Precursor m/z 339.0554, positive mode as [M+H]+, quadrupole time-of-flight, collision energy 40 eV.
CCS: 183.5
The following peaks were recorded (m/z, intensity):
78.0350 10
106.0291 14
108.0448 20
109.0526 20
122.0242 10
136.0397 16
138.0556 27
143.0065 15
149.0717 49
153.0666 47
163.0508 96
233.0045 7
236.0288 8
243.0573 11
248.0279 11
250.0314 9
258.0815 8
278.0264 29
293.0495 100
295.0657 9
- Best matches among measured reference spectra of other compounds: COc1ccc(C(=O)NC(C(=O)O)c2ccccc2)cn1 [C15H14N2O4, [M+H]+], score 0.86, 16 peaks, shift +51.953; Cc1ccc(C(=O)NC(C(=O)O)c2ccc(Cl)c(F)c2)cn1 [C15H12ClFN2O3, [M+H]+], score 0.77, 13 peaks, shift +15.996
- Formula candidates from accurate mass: C15H12ClFN2O4 (+3.4 ppm), C15H12ClF5O (-4.6 ppm), C10H13Cl2FN6O2 (+6.0 ppm), C14H9F3N4OS (+9.5 ppm); 123 CHNOPSFCl formulas within 10 ppm
- Chemical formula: C15H12ClFN2O4
- Annotate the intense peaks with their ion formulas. 293.0495 C14H11ClFN2O2+; 278.0264 C13H8ClFN2O2+; 248.0279 C13H8ClFNO+; 143.0065 C7H5ClF+; 136.0397 C7H6NO2+; 122.0242 C6H4NO2+; 108.0448 C6H6NO+; 106.0291 C6H4NO+
- Which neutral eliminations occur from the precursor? CH2O2 (formic acid (or H2O + CO)) to 293.0495
- Proposed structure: COc1ccc(C(=O)NC(C(=O)O)c2ccc(Cl)c(F)c2)cn1
